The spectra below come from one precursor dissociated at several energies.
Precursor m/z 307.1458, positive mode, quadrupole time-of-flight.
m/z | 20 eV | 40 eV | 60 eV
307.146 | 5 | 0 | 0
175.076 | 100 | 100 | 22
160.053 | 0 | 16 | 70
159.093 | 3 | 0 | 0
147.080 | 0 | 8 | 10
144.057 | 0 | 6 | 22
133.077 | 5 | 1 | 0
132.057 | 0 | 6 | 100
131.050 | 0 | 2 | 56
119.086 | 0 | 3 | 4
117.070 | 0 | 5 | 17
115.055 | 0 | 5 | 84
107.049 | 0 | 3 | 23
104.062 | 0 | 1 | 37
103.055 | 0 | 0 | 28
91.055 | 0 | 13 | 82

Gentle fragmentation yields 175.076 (C11H11O2+) as the main ion, while stronger fragmentation makes 132.057 (C9H8O+) the main ion.
ADDUCT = [M+H]+
FORMULA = C16H19FN2O3
SMILES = COc1cccc2cc(C(C)NC(=O)C3(F)CCNC3)oc12
NAME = 3-fluoro-N-[1-(7-methoxy-1-benzofuran-2-yl)ethyl]pyrrolidine-3-carboxamide
